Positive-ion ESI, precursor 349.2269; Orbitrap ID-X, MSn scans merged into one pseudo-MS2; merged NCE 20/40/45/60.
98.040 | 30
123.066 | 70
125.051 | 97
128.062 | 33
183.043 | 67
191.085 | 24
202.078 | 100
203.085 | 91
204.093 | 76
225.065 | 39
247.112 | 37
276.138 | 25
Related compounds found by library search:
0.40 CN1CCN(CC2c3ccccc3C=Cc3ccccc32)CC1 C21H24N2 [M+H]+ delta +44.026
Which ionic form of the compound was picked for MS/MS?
[M+H]+
Theoretical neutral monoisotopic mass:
348.2202
What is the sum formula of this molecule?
C23H28N2O
Which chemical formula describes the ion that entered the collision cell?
C23H29N2O+
Annotate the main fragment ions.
276.138 C19H18NO+, 247.112 C18H15O+, 204.093 C16H12+, 203.085 C16H11+, 202.078 C16H10+, 191.085 C15H11+, 128.062 C10H8+
List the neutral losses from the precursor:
C4H11N (diethylamine) to 276.138
Canonical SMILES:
CCN(CC)C(=O)c1ccc(C(=C2CCNCC2)c2ccccc2)cc1
